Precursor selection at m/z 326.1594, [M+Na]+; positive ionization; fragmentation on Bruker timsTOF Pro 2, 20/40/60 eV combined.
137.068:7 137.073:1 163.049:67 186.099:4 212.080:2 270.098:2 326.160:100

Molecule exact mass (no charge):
303.1695
What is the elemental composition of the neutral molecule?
C15H21N5O2
Anyone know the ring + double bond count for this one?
8
Structure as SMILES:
CC(C)(C)n1cc(C#N)cc1NC(=O)NC1CCCNC1=O
Which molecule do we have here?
3-(1-tert-butyl-4-cyano-1H-pyrrol-2-yl)-1-(2-oxopiperidin-3-yl)urea
